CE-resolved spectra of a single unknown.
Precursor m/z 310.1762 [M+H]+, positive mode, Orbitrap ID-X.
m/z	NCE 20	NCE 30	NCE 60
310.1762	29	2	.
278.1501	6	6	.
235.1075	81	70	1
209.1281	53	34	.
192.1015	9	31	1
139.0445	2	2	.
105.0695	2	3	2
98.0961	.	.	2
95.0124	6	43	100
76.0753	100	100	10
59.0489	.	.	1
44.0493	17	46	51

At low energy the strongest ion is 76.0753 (C3H10NO+), but at high energy 95.0124 (C5H3O2+) outgrows it.
Question: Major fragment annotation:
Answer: 235.1075 C12H15N2O3+, 209.1281 C11H17N2O2+, 192.1015 C11H14NO2+, 95.0124 C5H3O2+, 76.0753 C3H10NO+, 44.0493 C2H6N+
Question: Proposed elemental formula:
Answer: C15H23N3O4
Question: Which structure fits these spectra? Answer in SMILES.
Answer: COCCNC(=O)NCC1CCN(C(=O)c2ccoc2)CC1
